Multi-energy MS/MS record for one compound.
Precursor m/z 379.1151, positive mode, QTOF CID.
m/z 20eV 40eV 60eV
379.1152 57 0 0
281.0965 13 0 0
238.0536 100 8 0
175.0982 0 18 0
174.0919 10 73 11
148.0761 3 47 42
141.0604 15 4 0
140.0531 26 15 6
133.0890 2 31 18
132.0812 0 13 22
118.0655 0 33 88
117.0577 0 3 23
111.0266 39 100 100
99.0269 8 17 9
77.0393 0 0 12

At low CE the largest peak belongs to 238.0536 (C11H12NO3S+); by high CE, 111.0266 (C6H7S+) is largest.
What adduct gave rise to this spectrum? [M+H]+
Key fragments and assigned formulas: 281.0965 C13H17N2O3S+; 238.0536 C11H12NO3S+; 174.0919 C11H12NO+; 148.0761 C9H10NO+; 141.0604 C7H11NS+; 140.0531 C7H10NS+; 133.0890 C9H11N+; 132.0812 C9H10N+
State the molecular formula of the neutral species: C18H22N2O3S2
Translate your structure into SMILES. CC(=O)N1c2ccc(S(=O)(=O)N(C)Cc3sccc3C)cc2CC1C
